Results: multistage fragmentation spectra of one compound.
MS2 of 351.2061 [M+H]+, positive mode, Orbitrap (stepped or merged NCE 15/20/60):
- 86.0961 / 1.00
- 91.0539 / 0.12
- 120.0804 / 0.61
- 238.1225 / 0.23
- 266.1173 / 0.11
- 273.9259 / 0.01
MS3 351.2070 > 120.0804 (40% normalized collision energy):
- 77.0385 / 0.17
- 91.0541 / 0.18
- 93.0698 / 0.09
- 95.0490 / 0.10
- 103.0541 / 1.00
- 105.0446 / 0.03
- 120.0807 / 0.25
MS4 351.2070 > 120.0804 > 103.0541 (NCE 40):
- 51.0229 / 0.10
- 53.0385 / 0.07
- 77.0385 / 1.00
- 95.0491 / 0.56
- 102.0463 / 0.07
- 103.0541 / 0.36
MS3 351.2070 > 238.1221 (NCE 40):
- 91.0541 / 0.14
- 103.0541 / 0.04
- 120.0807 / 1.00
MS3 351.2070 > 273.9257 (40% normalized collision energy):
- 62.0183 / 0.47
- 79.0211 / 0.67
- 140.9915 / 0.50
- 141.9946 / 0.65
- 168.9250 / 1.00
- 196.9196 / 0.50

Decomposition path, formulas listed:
C22H27N2O2+ -(C14H17NO2)-> C8H10N+ -(H3N)-> C8H7+
C22H27N2O2+ -(C6H11NO)-> C16H16NO+
Based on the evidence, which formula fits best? C22H26N2O2. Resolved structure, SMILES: O=C(Cc1ccccc1)NC(Cc1ccccc1)C(=O)N1CCCCC1.
